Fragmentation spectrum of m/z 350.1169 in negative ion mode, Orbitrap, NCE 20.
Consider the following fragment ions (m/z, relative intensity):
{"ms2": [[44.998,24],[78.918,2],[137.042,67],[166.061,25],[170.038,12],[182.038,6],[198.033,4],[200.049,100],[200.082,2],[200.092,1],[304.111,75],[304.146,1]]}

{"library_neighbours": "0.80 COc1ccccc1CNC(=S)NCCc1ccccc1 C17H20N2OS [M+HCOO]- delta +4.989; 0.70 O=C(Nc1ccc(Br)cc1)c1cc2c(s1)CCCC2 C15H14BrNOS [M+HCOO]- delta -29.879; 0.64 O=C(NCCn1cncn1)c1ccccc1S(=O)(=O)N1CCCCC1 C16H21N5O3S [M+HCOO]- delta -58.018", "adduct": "[M+HCOO]-", "candidate_formulas": "C10H20ClN7S (-0.8 ppm), C8H16FN9OS (+1.4 ppm), C14H21ClFNO3 (-2.3 ppm), C15H19N3O2S (-3.6 ppm), C9H18F3N3O5 (-3.8 ppm); 19 CHNOPSFCl formulas within 5 ppm", "formula": "C15H19N3O2S", "fragments": "304.111 C15H18N3O2S-, 200.049 C7H10N3O2S-, 198.033 C7H8N3O2S-, 182.038 C7H8N3OS-, 170.038 C6H8N3OS-, 166.061 C7H8N3O2-, 137.042 C8H9S-", "smiles": "c1(CSc2ncc(CO)n2CC(=O)NC)ccccc1C"}
